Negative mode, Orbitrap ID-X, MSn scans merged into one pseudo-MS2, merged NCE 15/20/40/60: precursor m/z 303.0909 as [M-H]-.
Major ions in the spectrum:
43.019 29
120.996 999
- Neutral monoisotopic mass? 304.0981
- Possible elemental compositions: C13H20O6S (+0.4 ppm), C8H21ClN4O4S (+3.2 ppm), C14H13FN4O3 (+3.3 ppm), C14H22ClO3P (-4.4 ppm), C12H10F2N8 (-4.8 ppm); 26 CHNOPSFCl formulas within 5 ppm
- Which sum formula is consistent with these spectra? C13H20O6S
- Determine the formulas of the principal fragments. 120.996 C3H5O3S-
- What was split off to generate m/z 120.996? C10H14O3
- Assigned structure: CC1CCC(=O)CC(SCC(O)C(=O)O)CCC(=O)O1
